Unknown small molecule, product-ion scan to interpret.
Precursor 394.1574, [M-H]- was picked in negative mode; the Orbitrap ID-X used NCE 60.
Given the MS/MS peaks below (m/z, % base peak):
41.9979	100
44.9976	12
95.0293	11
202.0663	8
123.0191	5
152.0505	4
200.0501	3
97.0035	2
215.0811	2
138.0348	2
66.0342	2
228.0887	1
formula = C22H22FN3O3
smiles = c1cc(C)ccc1CN1C(=O)NC2(CCCN(C(=O)c3cccc(F)c3)C2)C1=O
